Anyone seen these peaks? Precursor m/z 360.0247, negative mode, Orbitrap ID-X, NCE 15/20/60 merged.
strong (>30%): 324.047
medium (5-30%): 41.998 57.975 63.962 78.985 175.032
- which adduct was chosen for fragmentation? [M+Cl]-
- Possible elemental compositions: C13H15N3O3S2 (-0.6 ppm), C18H9F2NO3 (+0.8 ppm), C14H8FN7S (+2.2 ppm), C8H10F3N7O2S (-4.9 ppm); 43 CHNOPSFCl formulas within 5 ppm
- Which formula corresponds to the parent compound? C13H15N3O3S2
- The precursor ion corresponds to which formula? C13H15ClN3O3S2-
- Interpreted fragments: 324.047 C13H14N3O3S2-; 41.998 CNO-
- Number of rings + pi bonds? 8
- Functional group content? sulfone; urea; benzene ring
- What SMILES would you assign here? CS(=O)(=O)CCNC(=O)Nc1cc(-c2ccccc2)ns1
